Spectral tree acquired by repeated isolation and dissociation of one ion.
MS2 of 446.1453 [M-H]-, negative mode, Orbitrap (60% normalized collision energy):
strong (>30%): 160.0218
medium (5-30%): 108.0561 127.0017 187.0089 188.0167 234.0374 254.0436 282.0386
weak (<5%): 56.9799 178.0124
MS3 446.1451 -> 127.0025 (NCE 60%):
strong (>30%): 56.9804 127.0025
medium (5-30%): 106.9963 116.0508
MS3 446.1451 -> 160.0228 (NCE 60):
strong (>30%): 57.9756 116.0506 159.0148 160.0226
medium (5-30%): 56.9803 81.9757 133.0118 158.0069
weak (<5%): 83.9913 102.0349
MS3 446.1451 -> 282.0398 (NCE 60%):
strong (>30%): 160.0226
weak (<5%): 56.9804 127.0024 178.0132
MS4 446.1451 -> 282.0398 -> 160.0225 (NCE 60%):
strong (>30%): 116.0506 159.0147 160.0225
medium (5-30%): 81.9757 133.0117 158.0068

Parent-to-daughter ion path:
C24H21FN5OS- -(C18H17N5O)-> C6H4FS-
C24H21FN5OS- -(C15H15FN4O)-> C9H6NS-
C24H21FN5OS- -(C8H12N4)-> C16H9FNOS- -(C7H3FO)-> C9H6NS-
What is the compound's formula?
C24H22FN5OS
Output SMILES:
O=C(Cc1c(Sc2cccc(F)c2)[nH]c2ccccc12)N1CCN(c2ncccn2)CC1
Name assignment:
2-{2-[(3-FLUOROPHENYL)SULFANYL]-1H-INDOL-3-YL}-1-[4-(PYRIMIDIN-2-YL)PIPERAZIN-1-YL]ETHAN-1-ONE
